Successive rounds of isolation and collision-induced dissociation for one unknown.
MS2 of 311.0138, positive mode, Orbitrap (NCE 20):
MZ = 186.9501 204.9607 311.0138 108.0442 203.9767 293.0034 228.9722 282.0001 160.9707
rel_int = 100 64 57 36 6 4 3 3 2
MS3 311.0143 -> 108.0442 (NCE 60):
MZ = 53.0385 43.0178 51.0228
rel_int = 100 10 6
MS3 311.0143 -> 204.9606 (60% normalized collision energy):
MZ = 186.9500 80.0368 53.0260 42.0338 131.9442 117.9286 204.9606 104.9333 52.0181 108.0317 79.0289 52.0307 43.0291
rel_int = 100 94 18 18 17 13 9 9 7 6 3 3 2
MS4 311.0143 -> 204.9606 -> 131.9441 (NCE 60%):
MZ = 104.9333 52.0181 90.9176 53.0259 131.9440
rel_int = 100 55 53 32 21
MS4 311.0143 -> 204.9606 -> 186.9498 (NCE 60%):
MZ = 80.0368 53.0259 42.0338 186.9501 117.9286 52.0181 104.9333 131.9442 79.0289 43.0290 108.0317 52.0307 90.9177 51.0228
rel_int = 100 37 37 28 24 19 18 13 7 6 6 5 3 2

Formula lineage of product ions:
C11H12BrN4O2+ -(C5H6BrN3O)-> C6H6NO+
{"adduct": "[M+H]+", "formula": "C11H11BrN4O2", "smiles": "c1cc(C=NNC(=O)c2c(Br)cnn2C)oc1C"}
